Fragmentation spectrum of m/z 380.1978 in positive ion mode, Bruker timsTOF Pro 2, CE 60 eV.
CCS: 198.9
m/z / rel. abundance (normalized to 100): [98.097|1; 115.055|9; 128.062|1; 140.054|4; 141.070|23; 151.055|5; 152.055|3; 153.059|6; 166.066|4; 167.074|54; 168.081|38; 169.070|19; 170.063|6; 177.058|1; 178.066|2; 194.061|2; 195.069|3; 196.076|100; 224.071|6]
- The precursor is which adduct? [M+H]+
- What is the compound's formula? C22H25N3O3
- Elucidated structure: CC(=O)NCC1CCCN(C(=O)c2cncc(-c3ccc4c(c3)CCO4)c2)C1
